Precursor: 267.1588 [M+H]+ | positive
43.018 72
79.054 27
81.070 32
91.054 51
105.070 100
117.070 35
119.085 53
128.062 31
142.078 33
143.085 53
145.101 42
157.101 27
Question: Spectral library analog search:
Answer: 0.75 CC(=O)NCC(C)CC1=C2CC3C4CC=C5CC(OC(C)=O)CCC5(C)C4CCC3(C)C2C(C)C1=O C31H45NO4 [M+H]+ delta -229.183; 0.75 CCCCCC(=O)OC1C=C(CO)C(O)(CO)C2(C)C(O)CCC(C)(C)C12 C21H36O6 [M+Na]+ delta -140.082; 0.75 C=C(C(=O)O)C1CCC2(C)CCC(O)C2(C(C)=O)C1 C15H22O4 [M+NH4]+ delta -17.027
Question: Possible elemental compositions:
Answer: C15H22O4 (-1.1 ppm), C9H23N4O3P (+2.8 ppm), C8H19FN6O3 (+4.7 ppm); 7 CHNOPSFCl formulas within 5 ppm
Question: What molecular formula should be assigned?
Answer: C15H22O4
Question: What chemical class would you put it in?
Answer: Terpene lactones
Question: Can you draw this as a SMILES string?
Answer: CC1=C2CC3C(CCC3(C)O)C(C)(O)CC2OC1=O
Question: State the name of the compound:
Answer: Zedoalactone c
Question: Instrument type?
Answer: Orbitrap ID-X
Question: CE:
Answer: 60% (normalized)
